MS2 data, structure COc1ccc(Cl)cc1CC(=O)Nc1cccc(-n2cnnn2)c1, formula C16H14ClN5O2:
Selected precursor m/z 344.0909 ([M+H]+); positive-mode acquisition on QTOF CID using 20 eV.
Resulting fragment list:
dominant, >30% at m/z 134.072	155.027.
intermediate, 5-30% at m/z 125.016	344.091.
minor, <5% at m/z 127.031	301.072	316.086.
CCS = 190.4
